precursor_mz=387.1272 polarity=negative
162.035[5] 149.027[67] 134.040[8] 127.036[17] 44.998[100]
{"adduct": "[M+HCOO]-", "neutral_mass": "342.1292", "candidate_formulas": "C8H14F4N10O (+0.5 ppm), C18H16F2N4O (-0.6 ppm), C14H23N4O2PS (+3.1 ppm), C17H23FO4S (-3.2 ppm); 35 CHNOPSFCl formulas within 5 ppm", "formula": "C18H16F2N4O", "smiles": "Cn1cc(-c2cc(CNC(=O)Cc3ccc(F)cc3F)ccn2)cn1", "instrument": "Orbitrap ID-X", "collision_energy": "NCE 60"}
